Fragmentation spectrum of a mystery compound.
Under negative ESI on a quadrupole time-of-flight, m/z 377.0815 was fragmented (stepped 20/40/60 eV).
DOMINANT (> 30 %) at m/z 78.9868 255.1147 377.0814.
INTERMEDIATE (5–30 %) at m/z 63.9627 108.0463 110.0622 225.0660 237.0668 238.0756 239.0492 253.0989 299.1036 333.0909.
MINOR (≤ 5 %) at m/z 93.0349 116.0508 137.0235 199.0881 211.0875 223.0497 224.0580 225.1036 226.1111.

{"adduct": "[M-H]-", "precursor_ion": "C17H17N2O6S-", "formula": "C17H18N2O6S", "groups": "carboxylic acid, amide, aniline nitrogen, sulfonamide, benzene ring, furan", "smiles": "Cc1oc(CNC(=O)c2ccc3c(c2)CCN3S(C)(=O)=O)cc1C(=O)O"}
